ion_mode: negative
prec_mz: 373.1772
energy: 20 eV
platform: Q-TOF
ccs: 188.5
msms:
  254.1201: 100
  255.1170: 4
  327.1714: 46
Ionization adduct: [M+HCOO]-. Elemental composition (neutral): C19H24N2O3. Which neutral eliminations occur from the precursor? CH2O2 (formic acid from the adduct) to 327.1714. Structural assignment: C1CCC(O)(CC(=O)NC)CN1C(=O)c1ccc2c(c1)CCC=C2.
